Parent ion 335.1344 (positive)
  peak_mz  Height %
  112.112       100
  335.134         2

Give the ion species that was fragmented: [M+H]+. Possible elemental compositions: C14H26Cl2F2O2 (-2.0 ppm), C16H19FN4OS (+2.3 ppm), C11H25F2N2O3PS (-6.1 ppm); 63 CHNOPSFCl formulas within 10 ppm. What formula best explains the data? C16H19FN4OS. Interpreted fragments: 112.112 C7H14N+. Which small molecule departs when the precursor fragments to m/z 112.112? C9H6FN3OS. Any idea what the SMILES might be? O=C(Nc1ccc(F)cc1)c1nnc(CN2CCCCCC2)s1. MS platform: Bruker timsTOF Pro 2. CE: stepped 20/40/60 eV. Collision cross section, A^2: 186.6.
